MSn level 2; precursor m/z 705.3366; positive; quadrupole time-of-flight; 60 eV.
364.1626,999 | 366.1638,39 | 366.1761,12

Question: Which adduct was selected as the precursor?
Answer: [2M+Na]+
Question: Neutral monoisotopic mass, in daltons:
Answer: 341.1739
Question: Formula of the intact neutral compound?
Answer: C19H23N3O3
